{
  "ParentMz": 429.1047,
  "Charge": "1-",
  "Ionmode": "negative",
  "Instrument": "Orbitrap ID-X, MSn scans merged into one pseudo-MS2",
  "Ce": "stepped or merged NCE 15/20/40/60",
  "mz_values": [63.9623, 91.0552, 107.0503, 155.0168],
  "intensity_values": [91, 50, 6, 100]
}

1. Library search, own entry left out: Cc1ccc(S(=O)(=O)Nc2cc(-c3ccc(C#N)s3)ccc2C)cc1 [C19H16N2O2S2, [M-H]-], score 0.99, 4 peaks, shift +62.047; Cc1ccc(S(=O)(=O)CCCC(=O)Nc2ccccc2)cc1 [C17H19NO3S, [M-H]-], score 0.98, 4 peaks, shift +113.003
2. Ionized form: [M+Cl]-
3. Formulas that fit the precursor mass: C22H22N2O3S (+0.5 ppm), C22H19F5O (-0.8 ppm), C16H23N6O2PS (+3.1 ppm), C9H19ClF4N10O (-3.8 ppm), C13H22N4O10 (+4.3 ppm); 78 CHNOPSFCl formulas within 5 ppm
4. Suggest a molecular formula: C22H22N2O3S
5. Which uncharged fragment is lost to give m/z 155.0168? C15H15ClN2O
6. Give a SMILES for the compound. c1(C)ccc(COc2cccc(C=NNS(=O)(=O)c3ccc(C)cc3)c2)cc1
7. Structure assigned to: 4-methyl-N'-{3-[(4-methylbenzyl)oxy]benzylidene}benzenesulfonohydrazide
